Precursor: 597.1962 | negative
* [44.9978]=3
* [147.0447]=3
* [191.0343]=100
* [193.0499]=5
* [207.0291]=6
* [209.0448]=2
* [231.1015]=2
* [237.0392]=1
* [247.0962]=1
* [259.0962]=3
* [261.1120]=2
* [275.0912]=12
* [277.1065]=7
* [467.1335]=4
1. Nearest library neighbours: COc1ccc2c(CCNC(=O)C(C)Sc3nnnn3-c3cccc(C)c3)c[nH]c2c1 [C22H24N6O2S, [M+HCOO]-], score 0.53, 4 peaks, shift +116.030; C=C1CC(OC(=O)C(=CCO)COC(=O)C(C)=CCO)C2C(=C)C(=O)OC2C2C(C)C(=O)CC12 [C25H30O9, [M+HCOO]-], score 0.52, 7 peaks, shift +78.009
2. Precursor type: [M+HCOO]-
3. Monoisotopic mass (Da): 552.1995
4. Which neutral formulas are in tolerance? C30H32O10 (-2.8 ppm), C17H31F3N6O11 (-4.2 ppm), C22H40Cl2F2N2O5S (-4.2 ppm); 274 CHNOPSFCl formulas within 5 ppm
5. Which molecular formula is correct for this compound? C30H32O10
6. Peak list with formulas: 467.1335 C25H23O9-; 277.1065 C15H17O5-; 275.0912 C15H15O5-; 193.0499 C10H9O4-; 191.0343 C10H7O4-
7. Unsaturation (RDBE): 15
8. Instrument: Orbitrap ID-X
9. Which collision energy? NCE 20
